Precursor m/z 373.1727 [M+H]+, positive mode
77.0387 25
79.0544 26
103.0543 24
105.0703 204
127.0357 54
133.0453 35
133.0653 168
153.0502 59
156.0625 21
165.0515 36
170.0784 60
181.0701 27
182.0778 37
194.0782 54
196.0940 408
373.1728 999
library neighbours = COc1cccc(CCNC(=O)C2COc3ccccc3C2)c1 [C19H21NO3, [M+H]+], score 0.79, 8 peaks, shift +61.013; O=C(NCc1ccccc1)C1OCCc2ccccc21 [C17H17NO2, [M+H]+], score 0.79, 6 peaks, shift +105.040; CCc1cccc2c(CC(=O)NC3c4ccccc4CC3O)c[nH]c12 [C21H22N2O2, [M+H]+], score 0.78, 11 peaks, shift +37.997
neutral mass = 372.1649
candidate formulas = C21H22F2N2O2 (+1.3 ppm), C21H25FN2OS (-4.7 ppm), C15H33ClN2O2S2 (-4.8 ppm), C16H22F6N2O (+4.8 ppm), C11H26FN6O5P (-8.6 ppm); 81 CHNOPSFCl formulas within 10 ppm
formula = C21H22F2N2O2
fragments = 196.0940 C11H12F2N+; 194.0782 C11H10F2N+; 182.0778 C10H10F2N+; 170.0784 C9H10F2N+; 153.0502 C9H7F2+; 133.0653 C9H9O+; 127.0357 C7H5F2+; 105.0703 C8H9+
smiles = CN1CCC(NC(=O)C2COc3ccccc3C2)C1c1ccc(F)c(F)c1
instrument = Bruker timsTOF Pro 2
collision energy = stepped 20/40/60 eV
ccs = 184.6
